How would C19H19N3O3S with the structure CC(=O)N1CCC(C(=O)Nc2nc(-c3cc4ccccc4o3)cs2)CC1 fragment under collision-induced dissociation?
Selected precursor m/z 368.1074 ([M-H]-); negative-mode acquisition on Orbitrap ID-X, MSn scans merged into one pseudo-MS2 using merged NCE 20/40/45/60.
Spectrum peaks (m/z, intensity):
(41.0144,0.070)
(57.9755,0.066)
(68.0016,0.052)
(70.9834,0.052)
(71.9911,0.086)
(152.0829,0.190)
(173.0066,0.075)
(194.0933,0.619)
(214.0206,0.286) = C11H6N2OS-
(215.0282,0.480) = C11H7N2OS-
(326.0965,0.057) = C17H16N3O2S-
(368.1069,1.000) = C19H18N3O3S-
